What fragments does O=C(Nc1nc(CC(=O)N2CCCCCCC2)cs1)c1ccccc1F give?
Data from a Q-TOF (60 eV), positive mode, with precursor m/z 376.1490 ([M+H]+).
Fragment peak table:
m/z (Th):
74.016,75.023,95.030,114.129,123.024
Abund:
2.7,3.7,21.6,7.6,100.0
